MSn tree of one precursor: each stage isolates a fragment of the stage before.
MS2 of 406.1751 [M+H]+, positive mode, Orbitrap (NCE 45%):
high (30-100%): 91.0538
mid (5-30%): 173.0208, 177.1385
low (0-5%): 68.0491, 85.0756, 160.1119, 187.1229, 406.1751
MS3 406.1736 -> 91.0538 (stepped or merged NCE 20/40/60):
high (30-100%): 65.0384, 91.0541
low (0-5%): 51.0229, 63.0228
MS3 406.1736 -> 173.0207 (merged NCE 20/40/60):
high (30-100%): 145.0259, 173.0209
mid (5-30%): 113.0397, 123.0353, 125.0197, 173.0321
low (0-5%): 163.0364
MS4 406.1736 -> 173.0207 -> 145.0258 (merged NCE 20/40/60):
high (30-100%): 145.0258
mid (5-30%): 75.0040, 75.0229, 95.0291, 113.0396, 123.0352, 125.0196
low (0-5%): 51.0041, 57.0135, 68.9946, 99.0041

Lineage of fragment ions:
C21H23F3N3O2+ -(C14H16F3N3O2)-> C7H7+
C21H23F3N3O2+ -(C13H19N3O)-> C8H4F3O+ -(CO)-> C7H4F3+
Predicted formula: C21H22F3N3O2
Structure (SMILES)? O=C(CNC(=O)c1cccc(C(F)(F)F)c1)NC1CCN(Cc2ccccc2)C1
